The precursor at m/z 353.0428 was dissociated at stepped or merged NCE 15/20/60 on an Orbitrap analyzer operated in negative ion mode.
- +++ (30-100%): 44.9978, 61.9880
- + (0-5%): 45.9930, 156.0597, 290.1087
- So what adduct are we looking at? [M+HCOO]-
- Formula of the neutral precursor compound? C11H11F3N2O3S
- Structure, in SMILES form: O=C(c1cccnc1C(F)(F)F)N1CCS(=O)(=O)CC1
